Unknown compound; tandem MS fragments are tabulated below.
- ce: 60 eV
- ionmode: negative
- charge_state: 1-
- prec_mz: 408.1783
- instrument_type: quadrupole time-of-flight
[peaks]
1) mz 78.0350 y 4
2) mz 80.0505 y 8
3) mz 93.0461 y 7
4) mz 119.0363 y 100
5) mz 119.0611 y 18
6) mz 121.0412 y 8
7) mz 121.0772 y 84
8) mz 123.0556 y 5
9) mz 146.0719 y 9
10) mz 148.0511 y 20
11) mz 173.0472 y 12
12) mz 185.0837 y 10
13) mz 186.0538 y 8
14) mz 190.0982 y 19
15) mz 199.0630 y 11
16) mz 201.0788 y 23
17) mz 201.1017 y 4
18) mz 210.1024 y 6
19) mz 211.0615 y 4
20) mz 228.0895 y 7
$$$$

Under [M-H]-, neutral M equals 408.1783 + 1.0073 = 409.1856 Da.
Mass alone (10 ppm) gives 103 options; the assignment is C20H23N7O3, error -1.6 ppm, RDBE 13.
Here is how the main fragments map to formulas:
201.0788 C10H9N4O-, loss of C10H13N3O2
190.0982 C10H12N3O-, loss of C10H10N4O2
173.0472 C8H5N4O-, loss of C12H17N3O2
148.0511 C7H6N3O-, loss of C13H16N4O2
121.0772 C7H9N2-, loss of C13H13N5O3
119.0611 C7H7N2-, loss of C13H15N5O3
119.0363 C5H3N4-, loss of C15H19N3O3
Taken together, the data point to n1oc(C2(OC)CCN(C(=O)c3[nH]nc4c3CCCC4)CC2)nc1-c1cnccn1 (C20H23N7O3).
